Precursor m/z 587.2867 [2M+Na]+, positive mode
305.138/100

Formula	C16H18N4O
Instrument	Bruker timsTOF Pro 2
Collision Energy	stepped 20/40/60 eV
Ccs	234.2
